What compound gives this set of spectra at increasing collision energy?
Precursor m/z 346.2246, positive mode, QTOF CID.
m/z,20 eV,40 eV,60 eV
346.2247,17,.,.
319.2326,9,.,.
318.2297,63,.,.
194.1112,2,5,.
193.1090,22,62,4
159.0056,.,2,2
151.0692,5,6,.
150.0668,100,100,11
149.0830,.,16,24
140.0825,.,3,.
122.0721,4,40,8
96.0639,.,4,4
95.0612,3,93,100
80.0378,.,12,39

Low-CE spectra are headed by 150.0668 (C7H8N3O+); high-CE spectra are headed by 95.0612 (C5H7N2+).
ADDUCT: [M+H]+
FRAGMENTS: 318.2297 C17H28N5O+, 193.1090 C9H13N4O+, 150.0668 C7H8N3O+, 149.0830 C7H9N4+, 122.0721 C6H8N3+, 95.0612 C5H7N2+, 80.0378 C4H4N2+
FORMULA: C18H27N5O2
SMILES: C1CNC(=O)C(CC2CCCCC2)N1C(=O)c1cnc(N(C)C)cn1
